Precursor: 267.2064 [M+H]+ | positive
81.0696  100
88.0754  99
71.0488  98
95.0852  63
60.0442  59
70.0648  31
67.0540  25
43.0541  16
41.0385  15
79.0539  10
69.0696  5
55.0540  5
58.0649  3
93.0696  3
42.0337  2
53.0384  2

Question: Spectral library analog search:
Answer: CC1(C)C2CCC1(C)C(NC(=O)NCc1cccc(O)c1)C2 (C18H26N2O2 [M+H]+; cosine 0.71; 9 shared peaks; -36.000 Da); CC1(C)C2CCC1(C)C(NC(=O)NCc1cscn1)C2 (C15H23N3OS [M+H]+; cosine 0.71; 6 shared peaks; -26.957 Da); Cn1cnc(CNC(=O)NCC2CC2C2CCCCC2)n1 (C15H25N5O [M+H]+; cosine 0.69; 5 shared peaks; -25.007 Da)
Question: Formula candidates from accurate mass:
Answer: C15H26N2O2 (-1.1 ppm), C10H27ClN6 (+2.1 ppm), C8H26N8S (-3.7 ppm), C8H23FN8O (+4.7 ppm)
Question: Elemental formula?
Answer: C15H26N2O2
Question: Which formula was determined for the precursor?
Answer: C15H27N2O2+
Question: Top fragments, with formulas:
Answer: 95.0852 C7H11+, 88.0754 C4H10NO+, 81.0696 C6H9+, 71.0488 C4H7O+, 60.0442 C2H6NO+
Question: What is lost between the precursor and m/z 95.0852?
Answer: C8H16N2O2
Question: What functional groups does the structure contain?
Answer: urea
Question: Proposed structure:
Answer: O=C(NC1CCOC1)NC1CCC2CCCCC2C1
Question: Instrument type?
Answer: Orbitrap ID-X
Question: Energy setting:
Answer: 60% (normalized)
